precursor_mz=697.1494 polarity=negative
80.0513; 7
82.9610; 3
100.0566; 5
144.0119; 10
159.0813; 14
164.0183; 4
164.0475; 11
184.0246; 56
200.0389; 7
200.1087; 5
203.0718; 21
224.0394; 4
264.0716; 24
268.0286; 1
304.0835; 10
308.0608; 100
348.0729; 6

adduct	[2M-H]-
formula	C14H17F2NO5S
name	3-[(3,3-difluoro-1-methylcyclobutyl)sulfamoyl]-5-(methoxymethyl)benzoic acid
smiles	c1(COC)cc(C(=O)O)cc(S(=O)(=O)NC2(C)CC(F)(F)C2)c1
instrument	Bruker timsTOF Pro 2
collision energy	60 eV
ccs	242.7
